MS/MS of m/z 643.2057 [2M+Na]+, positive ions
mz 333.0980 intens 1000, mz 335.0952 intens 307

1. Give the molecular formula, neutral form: C15H19ClN2O3
2. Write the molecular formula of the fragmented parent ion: C30H38Cl2N4NaO6+
3. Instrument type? Bruker timsTOF Pro 2
4. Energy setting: 20/40/60 eV combined
5. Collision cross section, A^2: 238.0
